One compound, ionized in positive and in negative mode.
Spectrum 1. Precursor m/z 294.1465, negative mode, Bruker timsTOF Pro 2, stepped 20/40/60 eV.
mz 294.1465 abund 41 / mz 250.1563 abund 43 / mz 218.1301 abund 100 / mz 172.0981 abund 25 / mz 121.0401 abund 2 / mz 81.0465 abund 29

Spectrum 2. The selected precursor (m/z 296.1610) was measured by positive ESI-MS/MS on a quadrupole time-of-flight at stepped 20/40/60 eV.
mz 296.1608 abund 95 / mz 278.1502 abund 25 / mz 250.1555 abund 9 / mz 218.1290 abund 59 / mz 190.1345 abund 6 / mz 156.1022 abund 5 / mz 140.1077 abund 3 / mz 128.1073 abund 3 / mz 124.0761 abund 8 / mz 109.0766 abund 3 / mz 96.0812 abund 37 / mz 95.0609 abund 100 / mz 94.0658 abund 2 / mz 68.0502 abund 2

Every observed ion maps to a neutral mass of 295.1538 from 294.1465 as [M-H]-; 295.1537 from 296.1610 as [M+H]+.
{"formula": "C14H21N3O4", "fragments": "from the [M-H]- precursor, 250.1563 C13H20N3O2-, 218.1301 C12H16N3O-, 172.0981 C8H14NO3-, 81.0465 C4H5N2-", "smiles": "n1(CC(=O)N2CCCC(COC)(C(=O)O)C2)cc(C)cn1"}
